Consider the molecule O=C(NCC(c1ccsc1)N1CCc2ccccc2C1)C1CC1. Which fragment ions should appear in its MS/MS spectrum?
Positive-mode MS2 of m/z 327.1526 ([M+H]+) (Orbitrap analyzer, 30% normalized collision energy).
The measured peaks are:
69.0333 438 C4H5O+, 126.0370 939 C6H8NS+
134.0963 81 C9H12N+, 177.0369 27 C10H9OS+
194.0633 999 C10H12NOS+
